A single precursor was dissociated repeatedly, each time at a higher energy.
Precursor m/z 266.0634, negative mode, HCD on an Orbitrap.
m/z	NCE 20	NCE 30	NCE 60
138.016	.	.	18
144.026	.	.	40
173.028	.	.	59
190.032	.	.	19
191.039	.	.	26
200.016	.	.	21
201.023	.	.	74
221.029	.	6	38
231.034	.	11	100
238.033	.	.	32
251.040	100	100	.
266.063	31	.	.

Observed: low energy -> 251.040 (C12H7F2NO3-) base peak; high energy -> 231.034 (C12H6FNO3-) base peak.
1. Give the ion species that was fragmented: [M-H]-
2. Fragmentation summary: 251.040 C12H7F2NO3-, 238.033 C11H6F2NO3-, 231.034 C12H6FNO3-, 221.029 C11H5F2NO2-, 201.023 C11H4FNO2-, 200.016 C11H3FNO2-, 173.028 C10H4FNO-
3. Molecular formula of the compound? C13H11F2NO3
4. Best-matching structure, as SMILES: COC(=O)c1c[nH]c(-c2ccc(F)cc2F)c1OC
